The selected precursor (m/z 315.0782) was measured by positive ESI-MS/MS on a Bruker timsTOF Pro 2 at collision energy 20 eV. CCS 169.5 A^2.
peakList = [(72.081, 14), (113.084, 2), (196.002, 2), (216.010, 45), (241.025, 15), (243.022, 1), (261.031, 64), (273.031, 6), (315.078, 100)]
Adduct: [M+H]+
Neutral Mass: 314.0701
Candidate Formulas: C11H21Cl2N2O2P (-2.7 ppm), C14H13F3N2OS (+2.7 ppm), C19H10N2O3 (+5.7 ppm), C16H11F5O (-6.6 ppm), C12H20Cl2O5 (+6.8 ppm); 72 CHNOPSFCl formulas within 10 ppm
Formula: C14H13F3N2OS
Precursor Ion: C14H14F3N2OS+
Smiles: N#Cc1ccc(SCC(=O)NCC2CC2)cc1C(F)(F)F
